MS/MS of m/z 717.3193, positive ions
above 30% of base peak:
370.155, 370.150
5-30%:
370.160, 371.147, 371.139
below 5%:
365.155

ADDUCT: [2M+Na]+
FORMULA: C21H21N3O2
PRECURSOR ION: C42H42N6NaO4+
INSTRUMENT: Bruker timsTOF Pro 2
COLLISION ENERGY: 20 eV
CCS: 257.7
